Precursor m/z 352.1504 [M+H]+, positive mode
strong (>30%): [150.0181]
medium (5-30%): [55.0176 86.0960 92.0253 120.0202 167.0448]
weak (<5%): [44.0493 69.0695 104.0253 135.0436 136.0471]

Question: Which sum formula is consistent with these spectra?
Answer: C16H21N3O6
Question: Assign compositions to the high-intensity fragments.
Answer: 167.0448 C7H7N2O3+, 150.0181 C7H4NO3+, 86.0960 C5H12N+, 55.0176 C3H3O+
Question: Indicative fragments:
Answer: 86.0960 = leucine/isoleucine immonium
Question: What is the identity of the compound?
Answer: N-((4-nitrophenyl)carbonyl)-beta-alanylleucine
Question: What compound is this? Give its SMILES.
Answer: CC(C)CC(NC(=O)CCNC(=O)c1ccc([N+](=O)[O-])cc1)C(=O)O
Question: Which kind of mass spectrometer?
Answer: Orbitrap ID-X
Question: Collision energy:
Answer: NCE 60%
